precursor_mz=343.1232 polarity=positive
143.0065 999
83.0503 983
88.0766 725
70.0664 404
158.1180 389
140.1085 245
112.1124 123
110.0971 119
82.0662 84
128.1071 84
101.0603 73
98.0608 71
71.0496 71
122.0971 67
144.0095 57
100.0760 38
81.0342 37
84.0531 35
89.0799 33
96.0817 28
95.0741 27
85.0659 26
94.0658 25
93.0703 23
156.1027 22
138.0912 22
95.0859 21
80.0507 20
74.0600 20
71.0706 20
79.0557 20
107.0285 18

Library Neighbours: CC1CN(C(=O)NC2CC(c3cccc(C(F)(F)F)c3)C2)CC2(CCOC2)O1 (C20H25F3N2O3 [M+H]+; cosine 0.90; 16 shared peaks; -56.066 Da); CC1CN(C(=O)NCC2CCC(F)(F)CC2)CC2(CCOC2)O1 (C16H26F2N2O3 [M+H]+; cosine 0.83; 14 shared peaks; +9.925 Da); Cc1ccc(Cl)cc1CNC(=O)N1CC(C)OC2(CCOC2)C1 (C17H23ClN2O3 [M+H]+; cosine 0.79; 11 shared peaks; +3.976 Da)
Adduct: [M+H]+
Formula: C16H20ClFN2O3
Fragments: 158.1180 C8H16NO2+; 143.0065 C7H5ClF+; 88.0766 C4H10NO+; 83.0503 C5H7O+; 70.0664 C4H8N+
Smiles: C1OCCC12CN(C(=O)NCc1ccc(Cl)cc1F)CC(C)O2
Instrument: Bruker timsTOF Pro 2
Collision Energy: 40 eV
Ccs: 179.5
